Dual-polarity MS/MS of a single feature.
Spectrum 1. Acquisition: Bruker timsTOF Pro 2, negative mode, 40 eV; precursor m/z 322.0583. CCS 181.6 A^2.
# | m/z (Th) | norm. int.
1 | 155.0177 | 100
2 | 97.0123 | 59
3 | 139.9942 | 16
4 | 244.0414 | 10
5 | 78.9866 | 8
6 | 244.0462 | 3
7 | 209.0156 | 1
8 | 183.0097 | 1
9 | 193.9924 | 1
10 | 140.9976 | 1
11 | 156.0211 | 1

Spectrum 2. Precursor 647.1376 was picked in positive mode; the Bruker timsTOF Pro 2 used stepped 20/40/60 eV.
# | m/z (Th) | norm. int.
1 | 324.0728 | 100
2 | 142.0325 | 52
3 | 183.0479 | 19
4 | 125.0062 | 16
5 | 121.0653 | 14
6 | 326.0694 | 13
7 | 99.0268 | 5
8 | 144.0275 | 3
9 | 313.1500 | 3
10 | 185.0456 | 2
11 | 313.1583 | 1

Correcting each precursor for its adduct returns 323.0656 from 322.0583 as [M-H]-; 323.0652 from 647.1376 as [2M+H]+.
Q: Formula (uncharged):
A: C15H17NO3S2
Q: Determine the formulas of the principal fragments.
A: from the [2M+H]+ precursor, 324.0728 C15H18NO3S2+, 183.0479 C9H11O2S+, 142.0325 C6H8NOS+, 125.0062 C6H5OS+, 99.0268 C5H7S+
Q: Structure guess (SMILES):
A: Cc1ccc(C(=O)NC(C)c2ccc(S(C)(=O)=O)cc2)s1
